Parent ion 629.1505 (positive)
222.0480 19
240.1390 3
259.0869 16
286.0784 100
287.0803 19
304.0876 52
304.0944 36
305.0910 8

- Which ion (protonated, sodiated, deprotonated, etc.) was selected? [2M+Na]+
- What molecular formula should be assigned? C15H11F2N3O2
- Which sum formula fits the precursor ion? C30H22F4N6NaO4+
- MS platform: Bruker timsTOF Pro 2
- Energy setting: 60 eV
- Collision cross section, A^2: 234.4
